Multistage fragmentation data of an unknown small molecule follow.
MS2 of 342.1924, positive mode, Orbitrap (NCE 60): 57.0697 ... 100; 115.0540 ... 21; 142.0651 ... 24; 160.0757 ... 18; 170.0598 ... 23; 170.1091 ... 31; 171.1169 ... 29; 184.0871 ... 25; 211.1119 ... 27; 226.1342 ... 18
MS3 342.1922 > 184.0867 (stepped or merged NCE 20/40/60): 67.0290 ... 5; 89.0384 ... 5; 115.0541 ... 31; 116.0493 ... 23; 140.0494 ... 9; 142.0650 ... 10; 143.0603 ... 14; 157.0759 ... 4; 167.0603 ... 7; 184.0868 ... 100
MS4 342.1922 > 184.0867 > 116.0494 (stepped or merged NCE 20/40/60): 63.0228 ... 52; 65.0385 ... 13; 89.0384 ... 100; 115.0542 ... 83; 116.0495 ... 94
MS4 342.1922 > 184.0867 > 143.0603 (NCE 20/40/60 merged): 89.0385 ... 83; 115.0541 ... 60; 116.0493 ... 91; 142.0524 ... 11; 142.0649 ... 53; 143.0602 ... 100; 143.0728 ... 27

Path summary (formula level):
C18H24N5O2+ -(C7H14N2O2)-> C11H10N3+ -(C2H3N)-> C9H7N2+
Adduct: [M+H]+
Formula: C18H23N5O2
Smiles: O=C(OCC)C1=C(C)Nc2nnnn2C1c1ccc(C(C)(C)C)cc1
